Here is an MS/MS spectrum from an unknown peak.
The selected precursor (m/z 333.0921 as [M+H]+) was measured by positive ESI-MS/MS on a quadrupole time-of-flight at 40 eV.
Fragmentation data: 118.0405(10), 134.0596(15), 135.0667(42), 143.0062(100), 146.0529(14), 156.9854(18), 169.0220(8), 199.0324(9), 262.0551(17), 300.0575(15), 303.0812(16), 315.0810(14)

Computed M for [M+H]+: 333.0921 - 1.0073 = 332.0848
Of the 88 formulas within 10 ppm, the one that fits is C16H14ClFN4O (+2.4 ppm, RDBE 11).
MS2 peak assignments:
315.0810 C16H13ClFN4+, loss of water (H2O)
303.0812 C15H13ClFN4+, loss of formaldehyde (CH2O)
300.0575 C15H10ClFN4+, loss of CH5O
199.0324 C10H9ClFO+, loss of C6H6N4
156.9854 C7H3ClFO+, loss of C9H12N4
146.0529 C10H7F+, loss of C6H8ClN4O
143.0062 C7H5ClF+, loss of C9H10N4O
135.0667 C6H7N4+, loss of C10H8ClFO
118.0405 C6H4N3+, loss of C10H11ClFNO
Fragment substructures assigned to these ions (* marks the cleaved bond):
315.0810 *CCC(Nc1ncnc2[nH]ccc12)C(*)c1ccc(Cl)c(F)c1
303.0812 *CC(Nc1ncnc2[nH]ccc12)C(*)c1ccc(Cl)c(F)c1
300.0575 *CC(Nc1ncnc2[nH]ccc12)C(*)c1ccc(Cl)c(F)c1
199.0324 *C1CCOC1c1ccc(Cl)c(F)c1
The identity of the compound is Fc1cc(C2OCCC2Nc2ncnc3[nH]ccc23)ccc1Cl, formula C16H14ClFN4O.
Closely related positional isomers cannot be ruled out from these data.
